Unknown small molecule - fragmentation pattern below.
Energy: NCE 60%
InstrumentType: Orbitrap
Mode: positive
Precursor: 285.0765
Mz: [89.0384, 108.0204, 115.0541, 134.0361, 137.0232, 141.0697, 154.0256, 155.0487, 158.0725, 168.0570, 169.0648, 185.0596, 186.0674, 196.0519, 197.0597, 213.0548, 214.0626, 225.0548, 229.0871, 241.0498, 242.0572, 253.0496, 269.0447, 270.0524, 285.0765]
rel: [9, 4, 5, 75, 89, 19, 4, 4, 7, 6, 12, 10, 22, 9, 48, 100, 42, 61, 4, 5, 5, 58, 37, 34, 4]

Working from [M+H]+: M = 285.0765 - 1.0073 = 284.0692 Da.
Note: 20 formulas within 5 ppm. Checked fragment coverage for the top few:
C9H12N6O3S +0.2 ppm, 98%
C16H12O5 +2.6 ppm, 99%
C14H14F2O2S +3.4 ppm, 91%
The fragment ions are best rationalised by C16H12O5 (delta +2.6 ppm, RDBE 11).
Consistent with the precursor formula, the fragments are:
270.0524 C15H10O5+, loss of a methyl radical (CH3)
269.0447 C15H9O5+, loss of CH4
253.0496 C15H9O4+, loss of methanol (CH4O)
242.0572 C14H10O4+, loss of C2H3O
225.0548 C14H9O3+, loss of C2H4O2
134.0361 C8H6O2+, loss of C8H7O3
89.0384 C7H5+, loss of C9H8O5
Chemical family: Phenylpropanoids and polyketides > Isoflavonoids
From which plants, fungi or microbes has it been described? Dalbergia odorifera, Tephrosia purpurea, Tephrosia pumila, Tephrosia cinerea and others
What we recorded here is 3'-Methoxydaidzein, with formula C16H12O5 and SMILES COc1cc(-c2coc3cc(O)ccc3c2=O)ccc1O.
